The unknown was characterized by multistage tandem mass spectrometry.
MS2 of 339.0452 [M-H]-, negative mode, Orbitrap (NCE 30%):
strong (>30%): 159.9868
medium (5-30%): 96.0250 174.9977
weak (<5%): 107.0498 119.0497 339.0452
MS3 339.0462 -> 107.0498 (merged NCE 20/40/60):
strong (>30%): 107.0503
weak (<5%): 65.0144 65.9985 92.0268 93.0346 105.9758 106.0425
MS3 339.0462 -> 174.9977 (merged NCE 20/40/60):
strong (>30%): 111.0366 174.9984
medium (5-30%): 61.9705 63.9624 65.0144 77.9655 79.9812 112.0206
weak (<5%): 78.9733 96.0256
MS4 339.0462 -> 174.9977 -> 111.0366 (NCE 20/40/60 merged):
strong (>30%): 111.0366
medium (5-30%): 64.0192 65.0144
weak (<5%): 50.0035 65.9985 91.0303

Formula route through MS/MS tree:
C14H12FN2O5S- -(C7H5FN2O4S)-> C7H7O-
{"formula": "C14H13FN2O5S", "smiles": "O=C(O)C(Cc1ccc(O)cc1)NS(=O)(=O)c1cncc(F)c1"}
